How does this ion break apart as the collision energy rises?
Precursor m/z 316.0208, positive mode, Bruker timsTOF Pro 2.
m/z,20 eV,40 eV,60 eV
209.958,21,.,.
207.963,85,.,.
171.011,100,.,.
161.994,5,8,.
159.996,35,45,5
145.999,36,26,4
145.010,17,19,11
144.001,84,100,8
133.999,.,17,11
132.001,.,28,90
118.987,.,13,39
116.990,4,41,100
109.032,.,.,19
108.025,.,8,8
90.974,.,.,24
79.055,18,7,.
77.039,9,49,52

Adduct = [M+H]+
Fragments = 207.963 C6H4ClFNO2S+; 171.011 C7H7O3S+; 144.001 C6H4ClFN+; 77.039 C6H5+
Formula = C13H11ClFNO3S
Smiles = COc1ccccc1S(=O)(=O)Nc1ccc(F)c(Cl)c1
